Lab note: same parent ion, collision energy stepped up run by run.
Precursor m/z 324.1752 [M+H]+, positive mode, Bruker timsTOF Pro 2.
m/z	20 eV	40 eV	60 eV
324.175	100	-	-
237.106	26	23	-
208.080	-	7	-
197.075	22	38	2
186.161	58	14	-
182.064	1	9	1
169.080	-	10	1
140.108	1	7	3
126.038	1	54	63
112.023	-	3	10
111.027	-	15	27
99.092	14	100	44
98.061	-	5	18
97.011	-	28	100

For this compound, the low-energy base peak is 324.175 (C16H26N3O2S+) and the high-energy base peak is 97.011 (C5H5S+).
- Interpreted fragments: 237.106 C12H17N2OS+; 197.075 C9H13N2OS+; 186.161 C9H20N3O+; 126.038 C6H8NS+; 111.027 C6H7S+; 99.092 C5H11N2+; 98.061 C5H8NO+; 97.011 C5H5S+
- Predicted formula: C16H25N3O2S
- What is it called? N-(propan-2-yl)-2-{4-[3-(thiophen-3-yl)propanoyl]piperazin-1-yl}acetamide
- Structure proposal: CC(C)NC(=O)CN1CCN(C(=O)CCc2ccsc2)CC1
